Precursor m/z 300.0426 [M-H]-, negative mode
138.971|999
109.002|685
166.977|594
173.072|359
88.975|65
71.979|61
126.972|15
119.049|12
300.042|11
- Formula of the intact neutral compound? C12H10F3N3OS
- Molecular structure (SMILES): FC(F)(F)c1nnc(NCc2ccc3c(c2)CCO3)s1
- Name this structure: N-[(2,3-dihydro-1-benzofuran-5-yl)methyl]-5-(trifluoromethyl)-1,3,4-thiadiazol-2-amine
- Which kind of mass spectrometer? Bruker timsTOF Pro 2
- Energy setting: 40 eV
- CCS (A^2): 166.0
